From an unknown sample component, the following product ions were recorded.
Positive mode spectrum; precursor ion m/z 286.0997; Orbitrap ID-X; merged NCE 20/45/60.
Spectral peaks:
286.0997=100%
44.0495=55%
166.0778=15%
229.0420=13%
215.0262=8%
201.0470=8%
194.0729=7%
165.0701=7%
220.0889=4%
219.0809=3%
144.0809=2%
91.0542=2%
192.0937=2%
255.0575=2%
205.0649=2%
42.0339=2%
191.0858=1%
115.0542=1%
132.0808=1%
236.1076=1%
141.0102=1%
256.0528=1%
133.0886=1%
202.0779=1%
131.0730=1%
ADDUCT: [M+H]+
FORMULA: C17H16ClNO
RDBE: 10
CLASS: Dibenzoxepines
SMILES: CN1CC2c3ccccc3Oc3ccc(Cl)cc3C2C1
NAME: Asenapine
